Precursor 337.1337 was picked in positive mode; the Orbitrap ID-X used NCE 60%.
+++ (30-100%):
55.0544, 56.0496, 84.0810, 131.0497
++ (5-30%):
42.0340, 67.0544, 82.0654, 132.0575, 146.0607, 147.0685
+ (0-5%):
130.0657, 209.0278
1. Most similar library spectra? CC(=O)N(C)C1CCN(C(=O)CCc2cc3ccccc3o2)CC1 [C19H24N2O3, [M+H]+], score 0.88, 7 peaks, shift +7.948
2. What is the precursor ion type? [M+H]+
3. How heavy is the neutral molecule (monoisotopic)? 336.1256
4. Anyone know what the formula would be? C15H20N4O3S
5. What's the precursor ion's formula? C15H21N4O3S+
6. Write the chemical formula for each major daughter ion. 84.0810 C5H10N+, 82.0654 C5H8N+, 67.0544 C5H7+, 56.0496 C3H6N+, 55.0544 C4H7+, 42.0340 C2H4N+
7. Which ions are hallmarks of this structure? 84.0810 = tetrahydropyridinium (piperidine type)
8. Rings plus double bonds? 8
9. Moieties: sulfone, secondary amine, benzene ring, piperidine
10. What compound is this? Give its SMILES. CS(=O)(=O)c1cccc(OCc2cn(C3CCNCC3)nn2)c1
